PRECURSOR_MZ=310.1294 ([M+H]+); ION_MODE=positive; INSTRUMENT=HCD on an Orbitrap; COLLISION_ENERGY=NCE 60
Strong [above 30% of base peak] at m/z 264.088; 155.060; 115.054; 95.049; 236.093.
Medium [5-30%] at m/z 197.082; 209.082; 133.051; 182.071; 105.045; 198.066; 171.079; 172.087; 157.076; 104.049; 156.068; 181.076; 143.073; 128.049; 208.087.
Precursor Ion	C16H16N5O2+
Formula	C16H15N5O2
Smiles	CCOC(=O)c1cnn(-c2ccc(-c3ccccc3)nn2)c1N
